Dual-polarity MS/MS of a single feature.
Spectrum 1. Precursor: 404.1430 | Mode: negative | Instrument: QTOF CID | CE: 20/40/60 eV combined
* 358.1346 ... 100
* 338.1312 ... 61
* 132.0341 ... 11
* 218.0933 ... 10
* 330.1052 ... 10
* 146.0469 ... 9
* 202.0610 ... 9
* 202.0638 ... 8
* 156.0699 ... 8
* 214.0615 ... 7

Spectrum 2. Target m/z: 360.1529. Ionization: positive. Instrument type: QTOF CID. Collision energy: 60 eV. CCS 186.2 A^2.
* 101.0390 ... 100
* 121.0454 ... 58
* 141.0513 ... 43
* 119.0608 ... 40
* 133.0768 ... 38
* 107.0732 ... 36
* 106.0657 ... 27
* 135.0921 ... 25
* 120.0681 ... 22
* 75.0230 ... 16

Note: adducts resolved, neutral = 359.1448 from 404.1430 as [M+HCOO]-, 359.1456 from 360.1529 as [M+H]+.
{"formula": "C19H19F2N3O2", "fragments": "from the [M+H]+ precursor, 141.0513 C8H7F2+; 121.0454 C8H6F+; 119.0608 C7H7N2+; 107.0732 C7H9N+; 101.0390 C8H5+", "name": "N-[2-(2,6-difluorophenyl)ethyl]-1-methyl-4-oxo-2,3,4,5-tetrahydro-1H-1,5-benzodiazepine-7-carboxamide", "smiles": "CN1CCC(=O)Nc2cc(C(=O)NCCc3c(F)cccc3F)ccc21"}
